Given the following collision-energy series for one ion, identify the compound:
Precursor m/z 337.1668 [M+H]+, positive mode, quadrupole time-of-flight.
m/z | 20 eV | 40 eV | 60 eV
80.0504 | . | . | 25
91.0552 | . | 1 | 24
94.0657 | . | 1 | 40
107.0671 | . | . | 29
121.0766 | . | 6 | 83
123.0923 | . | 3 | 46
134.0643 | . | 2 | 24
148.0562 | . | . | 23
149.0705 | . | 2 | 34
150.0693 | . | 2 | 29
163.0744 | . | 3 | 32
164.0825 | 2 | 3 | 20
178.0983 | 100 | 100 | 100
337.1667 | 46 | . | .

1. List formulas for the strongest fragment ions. 178.0983 C9H12N3O+; 164.0825 C8H10N3O+; 149.0705 C8H9N2O+; 123.0923 C7H11N2+; 121.0766 C7H9N2+; 91.0552 C7H7+
2. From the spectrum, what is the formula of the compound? C19H20N4O2
3. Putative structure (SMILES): n1oc(CN2CCc3nn(C)c(=O)cc3C2)cc1-c1ccc(C)cc1
